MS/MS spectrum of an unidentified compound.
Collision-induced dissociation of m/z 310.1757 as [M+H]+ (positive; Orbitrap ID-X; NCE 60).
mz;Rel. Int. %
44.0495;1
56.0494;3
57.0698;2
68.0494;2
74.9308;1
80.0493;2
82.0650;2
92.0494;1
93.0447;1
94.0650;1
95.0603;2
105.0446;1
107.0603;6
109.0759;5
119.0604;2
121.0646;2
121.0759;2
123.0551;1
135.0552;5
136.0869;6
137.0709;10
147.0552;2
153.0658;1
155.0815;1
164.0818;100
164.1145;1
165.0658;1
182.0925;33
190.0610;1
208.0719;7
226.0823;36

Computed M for [M+H]+: 310.1757 - 1.0073 = 309.1684
Against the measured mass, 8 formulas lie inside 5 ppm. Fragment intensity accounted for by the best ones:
C13H25F2N3OS -0.7 ppm, 26%
C15H23N3O4 -1.4 ppm, 99%
C15H29ClFNS -2.9 ppm, 19%
Only C15H23N3O4 explains m/z 165.0658, assigning it to C8H9N2O2+; C13H25F2N3OS does not.
The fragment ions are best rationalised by C15H23N3O4 (delta -1.4 ppm, RDBE 6).
Peak-by-peak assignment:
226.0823 C9H12N3O4+, loss of C6H12
208.0719 C9H10N3O3+, loss of C6H14O
182.0925 C8H12N3O2+, loss of C7H12O2
164.0818 C8H10N3O+, loss of C7H14O3
137.0709 C7H9N2O+, loss of C8H15NO3
136.0869 C7H10N3+, loss of C8H14O4
107.0603 C6H7N2+, loss of C9H17NO4
Putative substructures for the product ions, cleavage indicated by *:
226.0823 *OC(=O)c1nn(C)c2c1CN(C(=O)O*)CC2
136.0869 *c1nn(C)c2c1CN(*)CC2
Structure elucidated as c1(C(=O)OCC)nn(C)c2c1CN(C(=O)OC(C)(C)C)CC2; its formula is C15H23N3O4.
